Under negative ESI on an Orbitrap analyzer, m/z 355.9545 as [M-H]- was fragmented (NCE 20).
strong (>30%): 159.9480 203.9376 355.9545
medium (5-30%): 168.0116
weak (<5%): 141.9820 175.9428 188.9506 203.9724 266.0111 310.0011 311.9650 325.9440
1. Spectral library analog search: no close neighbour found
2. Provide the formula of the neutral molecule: C14H9Cl2NO4S
3. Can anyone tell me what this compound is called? Dotinurad
4. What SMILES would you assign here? O=C(c1cc(Cl)c(O)c(Cl)c1)N1CS(=O)(=O)c2ccccc21
